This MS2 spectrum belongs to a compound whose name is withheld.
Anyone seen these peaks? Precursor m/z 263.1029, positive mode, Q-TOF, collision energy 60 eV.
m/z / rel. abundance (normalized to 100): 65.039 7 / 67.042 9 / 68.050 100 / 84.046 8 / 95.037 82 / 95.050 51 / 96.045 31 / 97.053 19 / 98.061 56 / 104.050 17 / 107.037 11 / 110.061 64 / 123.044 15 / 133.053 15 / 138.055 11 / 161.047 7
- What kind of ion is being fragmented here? [M+H]+
- State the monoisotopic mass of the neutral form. 262.0954
- Give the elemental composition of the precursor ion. C13H15N2O4+
- Major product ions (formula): 110.061 C6H8NO+, 95.037 C5H5NO+, 68.050 C4H6N+
- Composition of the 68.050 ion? C4H6N+
- The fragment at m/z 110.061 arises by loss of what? C7H7NO3
- what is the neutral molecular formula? C13H14N2O4
- RDB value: 8
- Structural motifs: amide, phenol, methoxy, benzene ring
- Which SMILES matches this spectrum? COc1ccc(O)c(NC(=O)c2oc(C)nc2C)c1
